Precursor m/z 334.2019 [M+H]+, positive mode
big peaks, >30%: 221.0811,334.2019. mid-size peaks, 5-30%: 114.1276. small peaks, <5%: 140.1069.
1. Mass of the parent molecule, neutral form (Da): 333.1940
2. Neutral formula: C19H27NO4
3. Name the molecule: Cinoctramide
4. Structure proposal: COc1cc(C=CC(=O)N2CCCCCCC2)cc(OC)c1OC
5. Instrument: Orbitrap ID-X
6. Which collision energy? 20% (normalized)
